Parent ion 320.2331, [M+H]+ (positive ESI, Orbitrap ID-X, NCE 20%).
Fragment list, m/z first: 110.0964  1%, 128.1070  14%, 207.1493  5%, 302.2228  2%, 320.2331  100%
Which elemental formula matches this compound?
C18H29N3O2
Output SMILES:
CC(C)(C)c1ccc(=O)n(CC2CN(C3CCCCC3O)C2)n1
